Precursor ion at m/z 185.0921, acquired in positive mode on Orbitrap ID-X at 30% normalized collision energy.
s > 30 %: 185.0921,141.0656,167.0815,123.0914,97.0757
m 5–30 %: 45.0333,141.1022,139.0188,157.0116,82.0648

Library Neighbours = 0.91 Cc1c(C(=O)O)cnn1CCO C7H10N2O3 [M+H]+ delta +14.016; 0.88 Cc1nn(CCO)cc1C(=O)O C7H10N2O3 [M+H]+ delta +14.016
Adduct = [M+H]+
Candidate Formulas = C8H12N2O3 (+0.2 ppm), C6H14F2N2S (+1.3 ppm)
Formula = C8H12N2O3
Fragments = 167.0815 C8H11N2O2+, 141.0656 C6H9N2O2+, 123.0914 C7H11N2+
Smiles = Cc1nn(CCO)c(C)c1C(=O)O
